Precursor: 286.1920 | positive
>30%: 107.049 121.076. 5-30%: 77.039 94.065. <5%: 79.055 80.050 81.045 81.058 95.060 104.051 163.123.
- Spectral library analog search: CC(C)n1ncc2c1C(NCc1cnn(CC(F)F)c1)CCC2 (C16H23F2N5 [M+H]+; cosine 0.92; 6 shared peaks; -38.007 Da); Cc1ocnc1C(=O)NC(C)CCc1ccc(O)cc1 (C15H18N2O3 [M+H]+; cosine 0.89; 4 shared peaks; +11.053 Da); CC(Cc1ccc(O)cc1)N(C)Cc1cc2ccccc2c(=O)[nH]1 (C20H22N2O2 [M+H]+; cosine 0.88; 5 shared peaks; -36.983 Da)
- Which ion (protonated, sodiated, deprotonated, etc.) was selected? [M+H]+
- Monoisotopic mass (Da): 285.1841
- Which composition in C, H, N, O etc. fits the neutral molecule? C17H23N3O
- Write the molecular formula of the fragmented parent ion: C17H24N3O+
- Fragment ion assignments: 121.076 C7H9N2+, 107.049 C7H7O+, 94.065 C6H8N+, 77.039 C6H5+
- Assigned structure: CC(C)n1ncc2c1C(NCc1ccc(O)cc1)CCC2
- Compound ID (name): 4-({[1-(propan-2-yl)-4,5,6,7-tetrahydro-1H-indazol-7-yl]amino}methyl)phenol
- Instrument: Bruker timsTOF Pro 2
- Energy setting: 40 eV
- Collision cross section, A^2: 167.1
